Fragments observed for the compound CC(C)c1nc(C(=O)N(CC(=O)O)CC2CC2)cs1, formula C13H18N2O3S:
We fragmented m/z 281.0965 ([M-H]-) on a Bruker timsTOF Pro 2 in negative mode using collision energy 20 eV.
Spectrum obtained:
# ProductMz  I (%)
126.037  3
168.049  100
180.086  30
182.053  7
194.052  23
203.119  24
209.110  3
237.107  78
263.086  12
281.097  66
CCS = 173.8
